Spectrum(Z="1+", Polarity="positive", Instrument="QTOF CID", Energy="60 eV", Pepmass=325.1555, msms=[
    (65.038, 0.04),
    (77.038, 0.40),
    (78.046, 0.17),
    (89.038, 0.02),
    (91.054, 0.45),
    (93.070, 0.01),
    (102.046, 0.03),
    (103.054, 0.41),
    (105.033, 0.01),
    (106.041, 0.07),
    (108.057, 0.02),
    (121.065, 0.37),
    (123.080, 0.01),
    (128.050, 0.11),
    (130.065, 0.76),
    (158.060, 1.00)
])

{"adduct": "[M+H]+", "neutral_mass": "324.1474", "candidate_formulas": "C12H20N8OS (+0.4 ppm), C19H20N2O3 (+2.6 ppm), C9H18F6N6 (-4.6 ppm), C14H26F2N2S2 (-7.2 ppm), C12H25N2O6P (+9.9 ppm); 43 CHNOPSFCl formulas within 10 ppm", "formula": "C19H20N2O3", "fragments": "158.060 C10H8NO+; 130.065 C9H8N+; 103.054 C8H7+; 91.054 C7H7+; 77.038 C6H5+", "rdbe": "11", "groups": "amide, methoxy, benzene ring, indole", "smiles": "COc1ccc(OC)c(CNC(=O)c2cn(C)c3ccccc23)c1", "name": "N-[(2,5-dimethoxyphenyl)methyl]-1-methyl-1H-indole-3-carboxamide"}
